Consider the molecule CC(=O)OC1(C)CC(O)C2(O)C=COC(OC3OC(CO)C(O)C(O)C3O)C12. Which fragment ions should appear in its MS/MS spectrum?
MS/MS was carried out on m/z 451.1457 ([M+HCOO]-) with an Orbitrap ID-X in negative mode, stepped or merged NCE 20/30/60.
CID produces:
less abundant (5-30%): 71.0135; 89.0241; 101.0241; 113.0242; 119.0347; 139.0398; 143.0348; 161.0453; 165.0553; 183.0658; 345.1173; 405.1393; 451.1465
abundant (30-100%): 44.9978; 59.0135; 179.0558
